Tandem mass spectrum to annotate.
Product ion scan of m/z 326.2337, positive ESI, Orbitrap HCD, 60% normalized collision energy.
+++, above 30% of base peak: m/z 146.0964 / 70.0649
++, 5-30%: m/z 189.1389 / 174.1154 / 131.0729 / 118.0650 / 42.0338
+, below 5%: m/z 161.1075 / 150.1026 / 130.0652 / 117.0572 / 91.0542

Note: [M+H]+ assumed; M = 326.2337 - 1.0073 = 325.2264 Da.
My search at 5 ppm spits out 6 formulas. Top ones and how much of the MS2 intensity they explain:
C19H27N5 -0.7 ppm, 100%
C11H31N7O2S +1.3 ppm, 40%
C18H31NO4 +3.4 ppm, 40%
C16H28FN5O -4.2 ppm, 99%
Fragment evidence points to C19H27N5; deviation -0.7 ppm, 9 rings plus double bonds.
Can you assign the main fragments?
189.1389 C12H17N2+, loss of C7H11N3
174.1154 C11H14N2+, loss of C8H14N3
150.1026 C8H12N3+, loss of C11H16N2
146.0964 C10H12N+, loss of C9H16N4
131.0729 C9H9N+, loss of C10H19N4
118.0650 C8H8N+, loss of C11H20N4
70.0649 C4H8N+, loss of C15H20N4
42.0338 C2H4N+, loss of C17H24N4
The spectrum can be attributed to Dapiprazole, C19H27N5, Cc1ccccc1N1CCN(CCc2nnc3n2CCCC3)CC1.
Can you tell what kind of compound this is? Organoheterocyclic compounds > Diazinanes > Piperazines
